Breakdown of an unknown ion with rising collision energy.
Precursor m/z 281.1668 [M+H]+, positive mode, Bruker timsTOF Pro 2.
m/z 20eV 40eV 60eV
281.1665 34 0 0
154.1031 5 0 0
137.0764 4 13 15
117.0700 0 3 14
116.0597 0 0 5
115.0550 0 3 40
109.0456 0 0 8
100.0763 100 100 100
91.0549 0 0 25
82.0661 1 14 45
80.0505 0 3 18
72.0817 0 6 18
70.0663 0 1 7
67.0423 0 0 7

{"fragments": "137.0764 C9H10F+; 117.0700 C9H9+; 100.0763 C5H10NO+; 82.0661 C5H8N+; 72.0817 C4H10N+", "formula": "C15H21FN2O2", "smiles": "Cc1cc(F)ccc1CCNC(=O)C1NCCOC1C"}
